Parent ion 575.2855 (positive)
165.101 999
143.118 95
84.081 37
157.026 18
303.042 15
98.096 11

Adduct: [2M+Na]+
Neutral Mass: 276.1474
Formula: C15H20N2O3
Smiles: Cc1ccc(O)c(C(=O)N(C)C2CCCCNC2=O)c1
Instrument: Bruker timsTOF Pro 2
Collision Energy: 60 eV
Ccs: 237.0
